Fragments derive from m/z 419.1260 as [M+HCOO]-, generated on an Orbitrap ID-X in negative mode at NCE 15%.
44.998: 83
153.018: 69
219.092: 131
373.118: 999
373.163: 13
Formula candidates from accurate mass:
C19H19FN2O5 (0.0 ppm), C15H24ClN4O3P (+0.9 ppm), C10H21F3N8S2 (-1.3 ppm), C14H28ClFN2O2S2 (+3.5 ppm); 59 CHNOPSFCl formulas within 5 ppm
Which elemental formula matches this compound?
C19H19FN2O5
SMILES:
O=c1cc(CO)oc(CN2CCC(c3noc4cc(F)ccc34)CC2)c1O
